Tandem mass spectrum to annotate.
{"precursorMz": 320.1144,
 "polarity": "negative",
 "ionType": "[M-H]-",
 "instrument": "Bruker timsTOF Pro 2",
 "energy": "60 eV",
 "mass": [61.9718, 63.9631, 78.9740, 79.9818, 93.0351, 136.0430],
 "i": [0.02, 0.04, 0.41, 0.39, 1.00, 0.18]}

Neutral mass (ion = [M-H]-): 320.1144 + 1.0073 = 321.1217 Da.
Mass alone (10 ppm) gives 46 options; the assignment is C14H21F2NO3S, error +2.0 ppm, RDBE 4.
So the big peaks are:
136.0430 C4H10NO2S-, loss of C10H10F2O
93.0351 C6H5O-, loss of C8H15F2NO2S
79.9818 H2NO2S-, loss of C14H18F2O
78.9740 HNO2S-, loss of C14H19F2O
63.9631 O2S-, loss of C14H20F2NO
Cleaved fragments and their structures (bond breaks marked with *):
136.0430 *NS(=O)(=O)CCCC
93.0351 *Oc1ccccc1*
79.9818 *NS(*)(=O)=O
78.9740 *NS(*)(=O)=O
Compound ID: N-{1-[2-(difluoromethoxy)phenyl]propyl}butane-1-sulfonamide; molecular formula C14H21F2NO3S; SMILES CCCCS(=O)(=O)NC(CC)c1ccccc1OC(F)F
